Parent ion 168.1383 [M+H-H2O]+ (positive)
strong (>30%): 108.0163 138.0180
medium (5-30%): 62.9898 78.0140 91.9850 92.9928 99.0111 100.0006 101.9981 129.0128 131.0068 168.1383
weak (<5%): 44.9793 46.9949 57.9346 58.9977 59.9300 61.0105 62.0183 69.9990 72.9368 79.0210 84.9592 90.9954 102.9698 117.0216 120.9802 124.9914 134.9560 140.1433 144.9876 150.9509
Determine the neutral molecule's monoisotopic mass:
185.1416
Possible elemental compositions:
C10H19NO2 (+0.1 ppm)
Formula:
C10H19NO2
Give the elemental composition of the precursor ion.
C10H18NO+
In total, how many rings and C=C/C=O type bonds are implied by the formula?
2
Suggested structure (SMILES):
CC(C)CN1CCCC(C(=O)O)C1
MS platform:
Orbitrap ID-X, MSn scans merged into one pseudo-MS2
Which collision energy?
stepped or merged NCE 15/20/40/60
